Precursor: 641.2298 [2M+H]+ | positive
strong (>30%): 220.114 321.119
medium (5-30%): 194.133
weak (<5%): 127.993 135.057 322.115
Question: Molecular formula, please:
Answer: C15H17FN4OS
Question: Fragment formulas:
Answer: 220.114 C13H15FNO+, 194.133 C12H17FN+
Question: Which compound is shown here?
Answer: 4-[(3-fluorophenyl)methyl]-N-(1,3,4-thiadiazol-2-yl)piperidine-1-carboxamide
Question: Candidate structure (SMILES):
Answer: n1ncsc1NC(=O)N1CCC(Cc2cccc(F)c2)CC1
Question: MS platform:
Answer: Bruker timsTOF Pro 2
Question: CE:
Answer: 40 eV
Question: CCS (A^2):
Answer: 250.1
